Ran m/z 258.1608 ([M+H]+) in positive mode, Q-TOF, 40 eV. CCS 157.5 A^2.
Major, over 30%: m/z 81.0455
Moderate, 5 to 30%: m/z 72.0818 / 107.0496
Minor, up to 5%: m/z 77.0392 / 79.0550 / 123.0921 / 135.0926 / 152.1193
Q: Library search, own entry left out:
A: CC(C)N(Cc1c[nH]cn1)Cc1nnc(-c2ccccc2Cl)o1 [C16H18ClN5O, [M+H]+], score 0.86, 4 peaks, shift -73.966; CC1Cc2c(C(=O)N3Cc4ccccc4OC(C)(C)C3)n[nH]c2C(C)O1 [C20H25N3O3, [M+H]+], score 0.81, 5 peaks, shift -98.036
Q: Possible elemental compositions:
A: C12H20FN3O2 (-1.7 ppm), C15H19N3O (+2.8 ppm), C10H19F4N3 (+7.8 ppm), C8H16FN9 (+8.8 ppm); 8 CHNOPSFCl formulas within 10 ppm
Q: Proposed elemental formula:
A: C15H19N3O
Q: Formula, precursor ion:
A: C15H20N3O+
Q: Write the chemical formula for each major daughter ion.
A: 107.0496 C7H7O+, 81.0455 C4H5N2+, 72.0818 C4H10N+
Q: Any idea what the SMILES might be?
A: CC1(C)CN(Cc2c[nH]cn2)Cc2ccccc2O1
